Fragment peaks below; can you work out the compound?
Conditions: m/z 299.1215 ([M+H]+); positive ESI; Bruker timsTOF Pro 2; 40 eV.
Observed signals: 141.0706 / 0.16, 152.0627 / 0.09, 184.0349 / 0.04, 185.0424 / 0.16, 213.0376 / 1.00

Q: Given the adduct [M+H]+, what is the neutral mass? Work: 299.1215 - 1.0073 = 298.1142 Da.
Formula: C17H18N2OS, +0.8 ppm, RDBE 10 (one of 38 candidates at 10 ppm).
Fragment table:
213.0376 C13H9OS+, loss of C4H10N2
185.0424 C12H9S+, loss of C5H10N2O
184.0349 C12H8S+, loss of C5H11N2O
Annotated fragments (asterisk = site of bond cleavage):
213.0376 *C(=O)c1cc2c(s1)-c1ccccc1CC2
185.0424 *c1cc2c(s1)-c1ccccc1CC2
184.0349 *c1cc2c(s1)-c1ccccc1CC2
Pretty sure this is c1(C(=O)N2CCC(N)C2)cc2c(s1)-c1ccccc1CC2 - formula checks out as C17H18N2OS.
Alternative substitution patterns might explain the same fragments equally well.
